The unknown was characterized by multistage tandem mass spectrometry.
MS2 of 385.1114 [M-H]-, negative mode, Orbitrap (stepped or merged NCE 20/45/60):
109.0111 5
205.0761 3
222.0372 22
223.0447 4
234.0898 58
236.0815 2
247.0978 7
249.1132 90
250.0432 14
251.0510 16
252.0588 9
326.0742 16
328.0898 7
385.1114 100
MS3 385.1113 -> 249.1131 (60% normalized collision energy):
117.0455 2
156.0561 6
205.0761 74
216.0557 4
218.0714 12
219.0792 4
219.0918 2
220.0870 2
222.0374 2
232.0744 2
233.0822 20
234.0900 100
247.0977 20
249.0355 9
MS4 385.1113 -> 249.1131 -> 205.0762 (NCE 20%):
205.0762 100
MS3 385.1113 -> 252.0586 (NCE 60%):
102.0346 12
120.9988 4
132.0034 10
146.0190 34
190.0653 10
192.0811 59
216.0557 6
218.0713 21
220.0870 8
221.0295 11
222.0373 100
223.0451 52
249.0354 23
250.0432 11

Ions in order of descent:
C22H17N4OS- -(C8H7NO)-> C14H10N3S-
Question: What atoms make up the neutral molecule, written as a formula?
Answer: C22H18N4OS
Question: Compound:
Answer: Axitinib
Question: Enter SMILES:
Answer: CNC(=O)c1ccccc1Sc1ccc2c(C=Cc3ccccn3)n[nH]c2c1
